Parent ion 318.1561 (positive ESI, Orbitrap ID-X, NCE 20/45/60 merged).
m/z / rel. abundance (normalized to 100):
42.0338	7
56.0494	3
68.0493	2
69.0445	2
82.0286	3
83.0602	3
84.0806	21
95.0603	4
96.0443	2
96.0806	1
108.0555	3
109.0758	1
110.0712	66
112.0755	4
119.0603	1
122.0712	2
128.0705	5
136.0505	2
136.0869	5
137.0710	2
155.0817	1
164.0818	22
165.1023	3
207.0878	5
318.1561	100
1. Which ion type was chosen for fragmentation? [M+H]+
2. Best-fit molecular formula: C15H19N5O3
3. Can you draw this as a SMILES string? Cn1cc(N2CCC(N3C(=O)C4CCCCN4C3=O)C2=O)cn1
